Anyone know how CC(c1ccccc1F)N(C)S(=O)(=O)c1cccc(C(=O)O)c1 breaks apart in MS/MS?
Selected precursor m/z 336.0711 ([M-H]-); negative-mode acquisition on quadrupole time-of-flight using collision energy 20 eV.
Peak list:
m/z: 336.072, h: 100, label: C16H15FNO4S-
m/z: 292.082, h: 100, label: C15H15FNO2S-
m/z: 216.050, h: 96, label: C9H11FNO2S-
m/z: 170.028, h: 62, label: C7H8NO2S-
m/z: 93.997, h: 4, label: CH4NO2S-
m/z: 141.001, h: 2, label: C6H5O2S-
CCS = 173.6
